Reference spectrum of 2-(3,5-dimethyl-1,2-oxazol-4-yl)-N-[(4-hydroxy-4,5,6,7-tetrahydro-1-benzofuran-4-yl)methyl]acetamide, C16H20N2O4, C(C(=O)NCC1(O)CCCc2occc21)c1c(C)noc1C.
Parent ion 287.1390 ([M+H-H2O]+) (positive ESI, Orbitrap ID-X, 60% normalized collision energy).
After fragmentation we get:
<peaks>
  <p mz="133.0648" intensity="1.000"/>
  <p mz="105.0697" intensity="0.908"/>
  <p mz="68.0492" intensity="0.774"/>
  <p mz="110.0599" intensity="0.358"/>
  <p mz="79.0540" intensity="0.175"/>
  <p mz="150.0914" intensity="0.138"/>
  <p mz="122.0964" intensity="0.123"/>
  <p mz="55.0176" intensity="0.109"/>
  <p mz="103.0541" intensity="0.074"/>
  <p mz="115.0542" intensity="0.069"/>
  <p mz="43.0177" intensity="0.066"/>
  <p mz="70.0649" intensity="0.042"/>
  <p mz="132.0807" intensity="0.038"/>
  <p mz="94.0650" intensity="0.035"/>
  <p mz="91.0540" intensity="0.032"/>
  <p mz="95.0488" intensity="0.029"/>
</peaks>
